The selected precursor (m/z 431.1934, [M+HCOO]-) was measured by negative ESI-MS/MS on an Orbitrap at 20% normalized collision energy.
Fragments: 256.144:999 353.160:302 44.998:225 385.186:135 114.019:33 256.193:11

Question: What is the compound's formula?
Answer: C20H26N4O4
Question: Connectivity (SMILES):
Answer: COC(=O)C(C)NC(=O)N1CCN(C(=O)CCc2c[nH]c3ccccc23)CC1
